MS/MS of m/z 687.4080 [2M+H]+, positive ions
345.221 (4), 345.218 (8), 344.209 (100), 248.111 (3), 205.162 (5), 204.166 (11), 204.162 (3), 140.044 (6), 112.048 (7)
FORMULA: C18H25N5O2
FRAGMENTS: 344.209 C18H26N5O2+
SMILES: C1CCCCC1CN(Cc1ccncc1)C(=O)Cn1ncn(C)c1=O
INSTRUMENT: Bruker timsTOF Pro 2
COLLISION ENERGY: 20/40/60 eV combined
CCS: 271.3
